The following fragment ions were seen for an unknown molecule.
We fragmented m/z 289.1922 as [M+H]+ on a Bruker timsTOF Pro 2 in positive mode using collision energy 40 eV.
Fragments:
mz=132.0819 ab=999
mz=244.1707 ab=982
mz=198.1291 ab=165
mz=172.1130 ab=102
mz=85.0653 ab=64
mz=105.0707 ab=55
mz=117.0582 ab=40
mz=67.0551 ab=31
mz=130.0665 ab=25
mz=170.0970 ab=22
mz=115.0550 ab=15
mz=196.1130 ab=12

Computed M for [M+H]+: 289.1922 - 1.0073 = 288.1849
13 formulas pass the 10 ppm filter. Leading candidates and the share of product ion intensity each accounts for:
C17H24N2O2 +4.0 ppm, 100%
C7H22F2N8O2 +5.4 ppm, 53%
C10H21FN8O +9.3 ppm, 59%
Most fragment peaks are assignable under C17H24N2O2, so it is kept (+4.0 ppm, RDBE 7).
Breaking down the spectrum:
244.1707 C16H22NO+, loss of formamide (or NH3 + CO) (CH3NO)
198.1291 C14H16N+, loss of C3H9NO2
172.1130 C12H14N+, loss of C5H11NO2
132.0819 C9H10N+, loss of C8H15NO2
85.0653 C5H9O+, loss of C12H16N2O
Candidate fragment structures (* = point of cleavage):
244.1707 *C1c2ccccc2CCN1CC1CC(OCC)C1
198.1291 *C1CC(CN2CCc3ccccc3C2*)C1
132.0819 *C1c2ccccc2CCN1*
The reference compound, CCOC1CC(CN2CCc3ccccc3C2C(N)=O)C1, has the formula C17H24N2O2.
